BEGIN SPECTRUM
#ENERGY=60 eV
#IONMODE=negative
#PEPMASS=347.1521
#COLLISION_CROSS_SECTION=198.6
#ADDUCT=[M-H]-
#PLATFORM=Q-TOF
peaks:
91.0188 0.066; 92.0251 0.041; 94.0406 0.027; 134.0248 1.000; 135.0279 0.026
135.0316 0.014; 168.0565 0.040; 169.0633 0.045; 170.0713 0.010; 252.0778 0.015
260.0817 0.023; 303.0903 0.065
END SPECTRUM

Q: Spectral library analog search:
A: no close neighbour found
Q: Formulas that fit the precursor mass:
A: C17H29FO2S2 (+0.2 ppm), C14H25ClF4N2O (+0.6 ppm), C20H20N4O2 (+2.2 ppm), C16H28O6S (-3.7 ppm); 63 CHNOPSFCl formulas within 10 ppm
Q: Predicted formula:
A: C20H20N4O2
Q: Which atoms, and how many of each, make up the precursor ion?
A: C20H19N4O2-
Q: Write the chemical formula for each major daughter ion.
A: 303.0903 C17H11N4O2-; 134.0248 C7H4NO2-; 91.0188 C6H3O-
Q: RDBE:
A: 13
Q: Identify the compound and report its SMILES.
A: n1cccnc1Nc1cccc(C(=O)Nc2cccc(OC(C)C)c2)c1
